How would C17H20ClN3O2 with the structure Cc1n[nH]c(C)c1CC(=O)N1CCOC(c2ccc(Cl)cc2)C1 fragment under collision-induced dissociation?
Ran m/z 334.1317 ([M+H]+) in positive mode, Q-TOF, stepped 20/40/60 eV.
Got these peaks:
mz 68.050 abund 0.060; mz 109.076 abund 1.000; mz 137.071 abund 0.061; mz 198.069 abund 0.091
mz 334.132 abund 0.756
Ion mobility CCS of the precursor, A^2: 187.6
